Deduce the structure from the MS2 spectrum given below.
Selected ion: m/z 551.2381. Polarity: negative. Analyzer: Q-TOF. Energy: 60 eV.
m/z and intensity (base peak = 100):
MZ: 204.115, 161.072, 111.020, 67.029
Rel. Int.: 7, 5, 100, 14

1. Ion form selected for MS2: [2M-H]-
2. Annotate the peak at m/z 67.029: C3H3N2-
3. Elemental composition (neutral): C13H16N4O3
4. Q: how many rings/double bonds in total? 8
5. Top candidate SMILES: O=C(O)c1cn(CCNC(=O)c2ccc(C)n2C)cn1
